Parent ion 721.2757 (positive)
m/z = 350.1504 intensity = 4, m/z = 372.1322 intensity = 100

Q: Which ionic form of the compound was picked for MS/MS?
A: [2M+Na]+
Q: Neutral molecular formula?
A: C20H19N3O3
Q: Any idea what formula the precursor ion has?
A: C40H38N6NaO6+
Q: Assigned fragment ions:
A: 372.1322 C20H19N3NaO3+
Q: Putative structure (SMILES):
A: CCOc1ccc(NC(=O)c2nn(-c3ccc(C)cc3)ccc2=O)cc1
Q: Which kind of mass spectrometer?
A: Bruker timsTOF Pro 2
Q: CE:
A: 60 eV
Q: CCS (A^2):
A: 269.9
